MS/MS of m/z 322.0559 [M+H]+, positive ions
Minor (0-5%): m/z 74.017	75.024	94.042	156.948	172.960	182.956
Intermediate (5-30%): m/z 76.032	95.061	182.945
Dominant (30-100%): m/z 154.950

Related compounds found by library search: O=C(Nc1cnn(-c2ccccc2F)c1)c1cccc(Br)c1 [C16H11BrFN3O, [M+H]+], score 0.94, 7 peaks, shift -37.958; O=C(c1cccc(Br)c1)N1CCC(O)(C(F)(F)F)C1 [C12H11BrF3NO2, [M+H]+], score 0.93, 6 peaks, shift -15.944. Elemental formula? C14H16BrN3O. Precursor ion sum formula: C14H17BrN3O+. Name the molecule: 3-bromo-N-[3-(1-methyl-1H-pyrazol-4-yl)propyl]benzamide. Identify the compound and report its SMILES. Cn1cc(CCCNC(=O)c2cccc(Br)c2)cn1. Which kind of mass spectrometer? Bruker timsTOF Pro 2. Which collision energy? 60 eV. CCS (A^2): 172.9.
